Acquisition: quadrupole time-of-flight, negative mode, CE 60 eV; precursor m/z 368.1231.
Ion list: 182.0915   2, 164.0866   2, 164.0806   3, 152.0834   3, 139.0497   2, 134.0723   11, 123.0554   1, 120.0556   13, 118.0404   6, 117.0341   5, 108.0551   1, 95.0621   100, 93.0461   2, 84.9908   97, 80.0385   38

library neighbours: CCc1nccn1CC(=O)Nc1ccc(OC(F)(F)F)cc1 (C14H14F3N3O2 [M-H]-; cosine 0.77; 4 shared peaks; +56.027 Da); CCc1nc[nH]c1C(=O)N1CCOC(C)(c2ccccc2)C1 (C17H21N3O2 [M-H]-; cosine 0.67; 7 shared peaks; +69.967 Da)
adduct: [M-H]-
neutral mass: 369.1300
candidate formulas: C17H18F3N3O3 (+0.9 ppm), C14H19F4N3O4 (-2.1 ppm), C14H20ClN7O3 (-3.4 ppm), C11H23N5O7S (-3.9 ppm), C15H26F2NO3PS (-9.6 ppm); 93 CHNOPSFCl formulas within 10 ppm
formula: C17H18F3N3O3
precursor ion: C17H17F3N3O3-
fragments: 120.0556 C6H6N3-, 84.9908 CF3O-, 80.0385 C4H4N2-
smiles: CCc1nc[nH]c1C(=O)N1CCOC(c2cccc(OC(F)(F)F)c2)C1
